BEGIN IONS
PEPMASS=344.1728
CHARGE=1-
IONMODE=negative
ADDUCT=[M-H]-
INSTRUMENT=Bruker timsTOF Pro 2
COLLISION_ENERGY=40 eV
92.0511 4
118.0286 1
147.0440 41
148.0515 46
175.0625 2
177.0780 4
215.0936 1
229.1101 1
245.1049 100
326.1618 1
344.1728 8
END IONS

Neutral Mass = 345.1801
Precursor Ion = C17H22N5O3-
Fragments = 245.1049 C12H13N4O2-; 148.0515 C7H6N3O-; 92.0511 C6H6N-
Formula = C17H23N5O3
Rdbe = 9
Groups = amide; alcohol; tertiary amine; piperidine; pyrrolidine; pyrazole; pyrimidine
Smiles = O=C(N1CCCC1)C1(O)CCCN(Cc2cc(=O)n3nccc3[nH]2)C1
